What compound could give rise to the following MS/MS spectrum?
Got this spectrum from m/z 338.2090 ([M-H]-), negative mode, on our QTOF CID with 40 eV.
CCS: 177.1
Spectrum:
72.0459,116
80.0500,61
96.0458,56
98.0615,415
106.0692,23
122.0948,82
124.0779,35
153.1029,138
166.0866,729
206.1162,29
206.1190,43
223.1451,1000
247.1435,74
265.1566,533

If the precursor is [M-H]-, then M = 338.2090 + 1.0073 = 339.2163 Da.
Candidate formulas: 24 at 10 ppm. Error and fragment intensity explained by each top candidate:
C17H29N3O4 +1.4 ppm, 99%
C11H30N7O3P +4.4 ppm, 98%
C15H26FN7O -5.9 ppm, 97%
C10H26FN9O3 +5.9 ppm, 98%
C13H25N9O2 +9.3 ppm, 99%
While C17H29N3O4 and C13H25N9O2 explain an equal share of the peaks, the assignment goes to C17H29N3O4 (+1.4 ppm, RDBE 5).
The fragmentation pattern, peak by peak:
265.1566 C14H21N2O3-, loss of C3H7NO
247.1435 C14H19N2O2-, loss of C3H9NO2
223.1451 C12H19N2O2-, loss of C5H9NO2
166.0866 C9H12NO2-, loss of C8H16N2O2
153.1029 C8H13N2O-, loss of C9H15NO3
98.0615 C5H8NO-, loss of C12H20N2O3
96.0458 C5H6NO-, loss of C12H22N2O3
80.0500 C5H6N-, loss of C12H22N2O4
72.0459 C3H6NO-, loss of C14H22N2O3
Fragmentation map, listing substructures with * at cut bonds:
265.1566 *C1(O)CCCN(C(=O)C2(NC(C)=O)CCCCC2)C1
247.1435 *C1(*)CCCN(C(=O)C2(NC(C)=O)CCCCC2)C1
166.0866 *C(=O)C1(NC(C)=O)CCCCC1
153.1029 *N1CCCC(*)(CC(=O)NC)C1
With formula C17H29N3O4, the structure that explains the spectrum is CNC(=O)CC1(O)CCCN(C(=O)C2(NC(C)=O)CCCCC2)C1.
